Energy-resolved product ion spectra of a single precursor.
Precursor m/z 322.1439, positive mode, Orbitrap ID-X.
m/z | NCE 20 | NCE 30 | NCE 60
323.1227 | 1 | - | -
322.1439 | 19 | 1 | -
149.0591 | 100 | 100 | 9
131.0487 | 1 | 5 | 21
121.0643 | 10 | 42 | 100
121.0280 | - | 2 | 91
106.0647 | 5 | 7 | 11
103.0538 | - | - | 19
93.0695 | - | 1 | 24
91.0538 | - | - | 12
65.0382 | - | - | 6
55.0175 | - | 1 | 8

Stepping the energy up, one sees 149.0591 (C9H9O2+) lose its lead to 121.0643 (C8H9O+).
1. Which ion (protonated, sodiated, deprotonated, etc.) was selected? [M+H-H2O]+
2. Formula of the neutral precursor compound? C20H21NO4
3. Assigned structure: CCOc1ccccc1C(=O)NCC(C)(O)c1cc2ccccc2o1
